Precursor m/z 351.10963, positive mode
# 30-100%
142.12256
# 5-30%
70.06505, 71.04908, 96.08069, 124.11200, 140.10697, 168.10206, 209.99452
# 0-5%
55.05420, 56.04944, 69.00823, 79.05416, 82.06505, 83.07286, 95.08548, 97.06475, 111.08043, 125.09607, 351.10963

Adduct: [M+H]+
Formula: C13H17F3N4O2S
Diagnostic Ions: 70.06505 = pyrrolinium (proline/pyrrolidine immonium)
Smiles: O=C(Nc1nnc(CC(F)(F)F)s1)N1CCCC1C1CCCO1
Instrument: Orbitrap ID-X, MSn scans merged into one pseudo-MS2
Collision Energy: NCE 20/30/40/60 merged
